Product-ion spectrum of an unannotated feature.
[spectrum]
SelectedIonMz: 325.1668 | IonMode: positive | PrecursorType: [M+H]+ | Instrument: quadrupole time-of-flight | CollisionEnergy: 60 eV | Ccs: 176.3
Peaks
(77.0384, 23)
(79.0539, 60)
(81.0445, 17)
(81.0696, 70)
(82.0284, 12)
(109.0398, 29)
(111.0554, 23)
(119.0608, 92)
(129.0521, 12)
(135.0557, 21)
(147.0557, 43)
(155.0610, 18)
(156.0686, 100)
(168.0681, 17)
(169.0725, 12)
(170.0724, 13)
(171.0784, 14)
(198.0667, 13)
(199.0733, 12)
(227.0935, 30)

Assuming [M+H]+, subtracting the adduct gives 325.1668 - 1.0073 = 324.1595 Da for the neutral.
Formula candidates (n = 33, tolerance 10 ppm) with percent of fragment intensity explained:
C16H25N2O3P -2.3 ppm, 91%
C18H20N4O2 +2.8 ppm, 98%
C13H21ClN8 +5.4 ppm, 85%
C11H17FN10O +7.5 ppm, 96%
Record: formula C18H20N4O2; mass accuracy +2.8 ppm; RDBE 11; chosen by fragment support.
Identify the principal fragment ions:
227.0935 C12H11N4O+, loss of C6H10O
156.0686 C10H8N2+, loss of C8H13N2O2
147.0557 C8H7N2O+, loss of C10H14N2O
119.0608 C7H7N2+, loss of C11H14N2O2
109.0398 C5H5N2O+, loss of C13H16N2O
81.0696 C6H9+, loss of C12H12N4O2
79.0539 C6H7+, loss of C12H14N4O2
Identified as n1nc(OC)ccc1C(=O)Nc1ccccc1N1CC2CCC1C2 (molecular formula C18H20N4O2).
A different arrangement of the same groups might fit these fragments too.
